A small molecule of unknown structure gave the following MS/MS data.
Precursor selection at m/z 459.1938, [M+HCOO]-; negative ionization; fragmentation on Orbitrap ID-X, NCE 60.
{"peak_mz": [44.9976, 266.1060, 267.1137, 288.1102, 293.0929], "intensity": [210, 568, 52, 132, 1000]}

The [M+HCOO]- assignment implies a neutral mass of 459.1938 - 44.9982 = 414.1956 Da.
Formula: C23H27FN2O4, +0.3 ppm, RDBE 11 (one of 56 candidates at 5 ppm).
Key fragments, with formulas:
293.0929 C17H13N2O3-, loss of C7H15FO3
288.1102 C15H16N2O4-, loss of C9H12FO2
267.1137 C16H15N2O2-, loss of C8H13FO4
The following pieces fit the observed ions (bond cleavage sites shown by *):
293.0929 *NC(=O)c1cc(*)c(NC(C)=O)c(OC(C)c2ccccc2)c1
288.1102 *Oc1cc(C(=O)NC2CCC(O)CC2)cc(*)c1NC(C)=O
The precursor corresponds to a C23H27FN2O4 species with structure CC(=O)Nc1c(F)cc(C(=O)NC2CCC(O)CC2)cc1OC(C)c1ccccc1.
